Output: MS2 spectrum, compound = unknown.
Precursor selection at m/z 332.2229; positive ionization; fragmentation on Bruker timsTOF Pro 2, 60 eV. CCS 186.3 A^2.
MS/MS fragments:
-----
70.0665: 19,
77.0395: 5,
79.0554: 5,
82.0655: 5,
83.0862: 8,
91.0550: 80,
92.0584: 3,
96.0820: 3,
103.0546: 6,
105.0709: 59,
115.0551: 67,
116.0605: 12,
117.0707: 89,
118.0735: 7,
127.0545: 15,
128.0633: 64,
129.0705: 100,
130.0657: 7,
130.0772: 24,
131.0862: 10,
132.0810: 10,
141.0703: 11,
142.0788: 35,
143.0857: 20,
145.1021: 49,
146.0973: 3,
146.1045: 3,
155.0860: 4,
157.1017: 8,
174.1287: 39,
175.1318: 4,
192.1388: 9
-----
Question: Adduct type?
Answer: [M+H]+
Question: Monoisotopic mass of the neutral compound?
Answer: 331.2147
Question: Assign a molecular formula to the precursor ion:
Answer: C20H30NO3+
Question: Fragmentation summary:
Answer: 129.0705 C10H9+, 117.0707 C9H9+, 91.0550 C7H7+
Question: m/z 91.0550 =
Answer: C7H7+
Question: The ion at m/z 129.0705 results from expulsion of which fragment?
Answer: C10H21NO3
Question: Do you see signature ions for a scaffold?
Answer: 91.0550 = benzyl/tropylium
Question: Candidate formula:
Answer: C20H29NO3
Question: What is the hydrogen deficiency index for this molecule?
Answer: 7
Question: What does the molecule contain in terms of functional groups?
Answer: amide; alcohol; benzene ring; piperidine
Question: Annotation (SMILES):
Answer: O=C(COC1CCCCC1)N1CCC(c2ccccc2)C(CO)C1
